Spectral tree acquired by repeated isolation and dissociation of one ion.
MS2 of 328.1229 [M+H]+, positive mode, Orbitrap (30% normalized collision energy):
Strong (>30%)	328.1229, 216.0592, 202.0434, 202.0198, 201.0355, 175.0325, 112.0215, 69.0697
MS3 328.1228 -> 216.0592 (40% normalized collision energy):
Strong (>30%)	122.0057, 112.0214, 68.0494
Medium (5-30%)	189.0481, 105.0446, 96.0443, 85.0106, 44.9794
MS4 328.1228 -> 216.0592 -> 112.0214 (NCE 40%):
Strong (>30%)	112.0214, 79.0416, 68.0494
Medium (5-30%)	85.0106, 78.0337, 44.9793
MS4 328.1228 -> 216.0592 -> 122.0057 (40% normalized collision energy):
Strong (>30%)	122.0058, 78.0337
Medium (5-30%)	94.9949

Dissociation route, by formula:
C16H18N5OS+ -(C5H8N2O)-> C11H10N3S+
Formula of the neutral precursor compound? C16H17N5OS
Proposed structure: CCC1(Cn2cc(-c3csc(-c4ccccn4)n3)nn2)COC1
